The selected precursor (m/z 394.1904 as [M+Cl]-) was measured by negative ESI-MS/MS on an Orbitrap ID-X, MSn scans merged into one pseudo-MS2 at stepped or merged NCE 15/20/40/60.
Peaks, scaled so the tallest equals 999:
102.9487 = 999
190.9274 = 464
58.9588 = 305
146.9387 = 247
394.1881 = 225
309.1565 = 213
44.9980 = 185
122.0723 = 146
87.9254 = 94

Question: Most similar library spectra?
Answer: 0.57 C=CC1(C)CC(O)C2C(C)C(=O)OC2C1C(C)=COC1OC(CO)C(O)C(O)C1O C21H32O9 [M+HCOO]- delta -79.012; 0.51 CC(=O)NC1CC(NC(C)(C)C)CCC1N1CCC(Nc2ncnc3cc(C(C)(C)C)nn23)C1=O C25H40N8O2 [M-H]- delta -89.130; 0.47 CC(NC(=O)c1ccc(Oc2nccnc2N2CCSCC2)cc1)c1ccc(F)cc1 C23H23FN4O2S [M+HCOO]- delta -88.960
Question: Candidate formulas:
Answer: C20H29N3O3 (+0.3 ppm), C12H31ClFN7O2 (-0.5 ppm), C10H27F2N9O3 (+1.4 ppm), C15H29F4N3O2 (+3.9 ppm), C19H34ClNO3 (-4.8 ppm); 17 CHNOPSFCl formulas within 5 ppm
Question: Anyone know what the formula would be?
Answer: C20H29N3O3
Question: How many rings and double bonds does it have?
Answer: 8
Question: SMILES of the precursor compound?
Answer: CCOc1ccc(N2CC(NC(=O)NC3CCCCC3C)CC2=O)cc1
